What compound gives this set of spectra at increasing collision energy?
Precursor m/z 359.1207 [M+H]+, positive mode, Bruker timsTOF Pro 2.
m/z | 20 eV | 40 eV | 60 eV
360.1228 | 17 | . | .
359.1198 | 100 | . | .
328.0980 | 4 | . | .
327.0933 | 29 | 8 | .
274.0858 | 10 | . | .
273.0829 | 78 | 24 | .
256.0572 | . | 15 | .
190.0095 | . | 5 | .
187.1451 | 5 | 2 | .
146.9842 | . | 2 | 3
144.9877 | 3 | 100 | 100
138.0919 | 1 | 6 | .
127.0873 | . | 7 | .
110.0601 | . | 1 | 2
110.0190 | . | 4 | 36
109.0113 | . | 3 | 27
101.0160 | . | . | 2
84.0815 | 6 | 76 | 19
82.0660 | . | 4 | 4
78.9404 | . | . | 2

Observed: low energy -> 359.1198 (C16H24ClN2O3S+) base peak; high energy -> 144.9877 (C6H6ClS+) base peak.
Fragments: 327.0933 C15H20ClN2O2S+, 273.0829 C12H18ClN2OS+, 256.0572 C12H15ClNOS+, 144.9877 C6H6ClS+, 110.0190 C6H6S+, 109.0113 C6H5S+, 84.0815 C5H10N+
Formula: C16H23ClN2O3S
Smiles: COCCC(=O)N1CCC(NC(=O)C(C)c2ccc(Cl)s2)CC1
